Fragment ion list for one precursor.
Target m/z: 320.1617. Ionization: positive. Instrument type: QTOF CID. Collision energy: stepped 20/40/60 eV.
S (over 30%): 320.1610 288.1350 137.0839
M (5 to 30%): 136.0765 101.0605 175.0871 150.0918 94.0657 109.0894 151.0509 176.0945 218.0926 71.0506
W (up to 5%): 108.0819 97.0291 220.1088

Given [M+H]+, one obtains M = 320.1617 - 1.0073 = 319.1544 Da.
Entry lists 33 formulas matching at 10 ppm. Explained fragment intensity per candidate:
C9H21N9O2S +1.7 ppm, 86%
C16H21N3O4 +3.8 ppm, 100%
C10H22N7O3P +7.0 ppm, 96%
C9H18FN9O3 +8.6 ppm, 96%
Preferred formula C16H21N3O4 -- +3.8 ppm, RDBE 8, strongest fragment support.
How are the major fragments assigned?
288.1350 C15H18N3O3+, loss of methanol (CH4O)
175.0871 C10H11N2O+, loss of C6H11NO3
137.0839 C8H11NO+, loss of C8H11N2O3
136.0765 C8H10NO+, loss of C8H12N2O3
101.0605 C5H9O2+, loss of C11H13N3O2
Interpreted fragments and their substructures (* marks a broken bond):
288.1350 *C1(c2nnc(COc3cccc(N(C)C)c3)o2)CCOC1
137.0839 *Oc1cccc(N(C)C)c1
136.0765 *Oc1cccc(N(C)C)c1
101.0605 *C1(OC)CCOC1
Identity: 3-{[5-(3-methoxyoxolan-3-yl)-1,3,4-oxadiazol-2-yl]methoxy}-N,N-dimethylaniline, C16H21N3O4, structure COC1(c2nnc(COc3cccc(N(C)C)c3)o2)CCOC1.
